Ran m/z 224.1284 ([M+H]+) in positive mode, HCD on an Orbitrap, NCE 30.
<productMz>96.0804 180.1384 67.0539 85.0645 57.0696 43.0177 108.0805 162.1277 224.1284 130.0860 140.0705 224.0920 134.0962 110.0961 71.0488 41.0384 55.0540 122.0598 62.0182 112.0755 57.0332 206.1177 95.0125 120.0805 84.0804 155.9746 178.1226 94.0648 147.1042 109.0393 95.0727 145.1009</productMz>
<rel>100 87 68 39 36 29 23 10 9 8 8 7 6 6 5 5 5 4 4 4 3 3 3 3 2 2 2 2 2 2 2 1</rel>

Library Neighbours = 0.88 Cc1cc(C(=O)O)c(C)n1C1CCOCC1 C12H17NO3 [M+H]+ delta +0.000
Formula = C12H17NO3
Fragments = 180.1384 C11H18NO+, 162.1277 C11H16N+, 108.0805 C7H10N+, 96.0804 C6H10N+, 85.0645 C5H9O+, 67.0539 C5H7+, 57.0696 C4H9+, 43.0177 C2H3O+
Smiles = Cc1cc(C(=O)O)c(C)n1C1CCCOC1
Name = 2,5-dimethyl-1-(oxan-3-yl)-1H-pyrrole-3-carboxylic acid
